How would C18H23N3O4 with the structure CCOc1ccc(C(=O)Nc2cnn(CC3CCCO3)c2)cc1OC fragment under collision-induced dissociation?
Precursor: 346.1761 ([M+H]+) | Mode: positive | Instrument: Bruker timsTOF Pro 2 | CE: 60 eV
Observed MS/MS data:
strong (>30%): 151.0398 [C8H7O3+] 123.0447 [C7H7O2+]
medium (5-30%): 108.0213 110.0370 77.0397 [C6H5+] 93.0341 [C6H5O+] 179.0712 [C10H11O3+]
weak (<5%): 136.0164 67.0552 [C5H7+] 95.0498 [C6H7O+]
CCS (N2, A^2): 194.6
